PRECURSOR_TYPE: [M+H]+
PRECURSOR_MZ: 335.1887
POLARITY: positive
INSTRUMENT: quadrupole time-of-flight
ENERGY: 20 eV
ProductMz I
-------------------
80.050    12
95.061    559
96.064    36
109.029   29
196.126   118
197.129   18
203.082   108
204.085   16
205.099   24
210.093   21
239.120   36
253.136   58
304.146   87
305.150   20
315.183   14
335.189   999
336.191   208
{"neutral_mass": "334.1805", "candidate_formulas": "C10H23FN10S (+0.7 ppm), C17H23FN4O2 (+2.8 ppm), C14H27ClF4N2 (+4.6 ppm); 30 CHNOPSFCl formulas within 10 ppm", "formula": "C17H23FN4O2", "fragments": "304.146 C16H19FN3O2+, 253.136 C13H18FN2O2+, 239.120 C12H16FN2O2+, 203.082 C11H11N2O2+, 196.126 C10H15FN3+, 95.061 C5H7N2+", "neutral_losses": "CH5N (methylamine) to 304.146", "groups": "amide; tertiary amine; pyrrolidine; furan; pyrazole", "smiles": "Cc1occc1C(=O)N(C)CC1CC(F)CN1Cc1ccnn1C"}
